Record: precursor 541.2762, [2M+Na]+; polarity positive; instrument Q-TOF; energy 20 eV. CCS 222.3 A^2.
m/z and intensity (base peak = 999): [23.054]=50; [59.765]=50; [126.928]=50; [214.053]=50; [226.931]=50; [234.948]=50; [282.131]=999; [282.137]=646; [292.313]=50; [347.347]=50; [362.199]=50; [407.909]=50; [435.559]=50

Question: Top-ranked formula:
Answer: C13H17N5O
Question: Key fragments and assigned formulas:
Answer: 282.131 C13H17N5NaO+
